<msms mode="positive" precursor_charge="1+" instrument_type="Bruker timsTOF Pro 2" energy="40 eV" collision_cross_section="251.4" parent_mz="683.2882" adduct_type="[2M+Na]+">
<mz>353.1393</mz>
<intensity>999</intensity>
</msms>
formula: C17H19FN4O2
